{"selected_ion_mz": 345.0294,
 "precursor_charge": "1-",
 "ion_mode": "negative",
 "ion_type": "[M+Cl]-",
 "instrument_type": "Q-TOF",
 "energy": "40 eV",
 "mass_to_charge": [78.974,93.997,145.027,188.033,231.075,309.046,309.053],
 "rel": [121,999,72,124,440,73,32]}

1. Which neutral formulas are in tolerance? C11H13F3N2O3S (+0.3 ppm), C11H16F2N2O2S2 (-6.9 ppm), C11H8F2N6O3 (-8.4 ppm), C13H20ClFOS2 (-9.1 ppm), C9H15FN4O3S2 (+9.8 ppm); 79 CHNOPSFCl formulas within 10 ppm
2. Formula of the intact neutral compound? C11H13F3N2O3S
3. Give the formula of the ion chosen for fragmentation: C11H13ClF3N2O3S-
4. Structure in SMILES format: CS(=O)(=O)NCCNC(=O)c1ccc(C(F)(F)F)cc1
